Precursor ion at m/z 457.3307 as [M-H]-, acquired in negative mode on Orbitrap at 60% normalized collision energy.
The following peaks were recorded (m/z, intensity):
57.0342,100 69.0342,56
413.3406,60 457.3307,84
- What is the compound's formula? C29H46O4
- What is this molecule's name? Platanic acid
- SMILES: CC(=O)C1CCC2(C(=O)O)CCC3(C)C(CCC4C5(C)CCC(O)C(C)(C)C5CCC43C)C12
- Organisms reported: Melaleuca ericifolia, Melaleuca leucadendra
